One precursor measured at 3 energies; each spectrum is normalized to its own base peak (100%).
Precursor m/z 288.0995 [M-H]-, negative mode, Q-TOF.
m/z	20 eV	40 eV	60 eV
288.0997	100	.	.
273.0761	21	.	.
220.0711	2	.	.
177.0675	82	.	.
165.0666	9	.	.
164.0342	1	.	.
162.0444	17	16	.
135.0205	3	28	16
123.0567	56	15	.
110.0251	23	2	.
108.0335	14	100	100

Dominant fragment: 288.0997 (C14H14N3O4-) at low energy, 108.0335 (C5H4N2O-) at high energy.
1. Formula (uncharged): C14H15N3O4
2. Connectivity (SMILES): COc1ccc(NC(=O)CCNC(=O)c2ccoc2)cn1
